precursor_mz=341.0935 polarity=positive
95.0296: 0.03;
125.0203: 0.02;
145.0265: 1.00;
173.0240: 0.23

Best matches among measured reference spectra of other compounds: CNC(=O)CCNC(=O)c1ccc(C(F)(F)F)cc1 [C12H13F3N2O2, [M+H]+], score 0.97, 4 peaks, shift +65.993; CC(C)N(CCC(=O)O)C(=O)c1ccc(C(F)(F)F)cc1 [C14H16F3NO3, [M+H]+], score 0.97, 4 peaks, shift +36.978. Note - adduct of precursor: [M+H]+. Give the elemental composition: C16H15F3N2OS. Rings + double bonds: 9. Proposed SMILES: O=C(c1cccc(C(F)(F)F)c1)N1CCC(c2nccs2)CC1. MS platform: Bruker timsTOF Pro 2. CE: 60 eV. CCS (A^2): 173.8.
